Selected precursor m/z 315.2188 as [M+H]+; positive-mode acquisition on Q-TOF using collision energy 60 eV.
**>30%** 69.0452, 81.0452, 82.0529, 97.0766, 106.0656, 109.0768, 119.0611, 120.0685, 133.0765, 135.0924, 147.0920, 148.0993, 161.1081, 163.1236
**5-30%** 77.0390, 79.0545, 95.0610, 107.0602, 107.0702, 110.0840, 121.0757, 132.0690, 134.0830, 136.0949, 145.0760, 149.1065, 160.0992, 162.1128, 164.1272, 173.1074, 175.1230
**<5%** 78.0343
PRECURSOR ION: C18H27N4O+
FRAGMENTS: 163.1236 C10H15N2+, 161.1081 C10H13N2+, 135.0924 C8H11N2+, 106.0656 C7H8N+, 97.0766 C5H9N2+
FORMULA: C18H26N4O
SMILES: C(C)n1ccnc1C(NCc1cnccc1C)C1CCOCC1
